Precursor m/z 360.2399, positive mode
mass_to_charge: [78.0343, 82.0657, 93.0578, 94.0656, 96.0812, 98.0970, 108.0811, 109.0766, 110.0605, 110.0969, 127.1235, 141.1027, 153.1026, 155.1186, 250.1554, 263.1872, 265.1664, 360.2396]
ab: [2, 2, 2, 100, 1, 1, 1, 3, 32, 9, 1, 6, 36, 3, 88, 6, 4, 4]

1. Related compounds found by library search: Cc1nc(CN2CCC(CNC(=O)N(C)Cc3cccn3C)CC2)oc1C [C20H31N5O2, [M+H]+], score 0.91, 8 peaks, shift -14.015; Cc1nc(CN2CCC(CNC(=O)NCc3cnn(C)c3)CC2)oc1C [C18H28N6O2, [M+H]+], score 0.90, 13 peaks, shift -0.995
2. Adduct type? [M+H]+
3. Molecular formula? C19H29N5O2
4. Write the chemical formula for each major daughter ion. 250.1554 C13H20N3O2+, 153.1026 C8H13N2O+, 110.0969 C7H12N+, 110.0605 C6H8NO+, 94.0656 C6H8N+
5. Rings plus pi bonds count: 8
6. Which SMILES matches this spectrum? Cc1nc(CN2CCC(CNC(=O)NCc3ccn(C)c3)CC2)oc1C
7. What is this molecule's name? 1-({1-[(4,5-dimethyl-1,3-oxazol-2-yl)methyl]piperidin-4-yl}methyl)-3-[(1-methyl-1H-pyrrol-3-yl)methyl]urea
8. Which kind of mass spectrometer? Bruker timsTOF Pro 2
9. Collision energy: 20/40/60 eV combined
10. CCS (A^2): 193.1
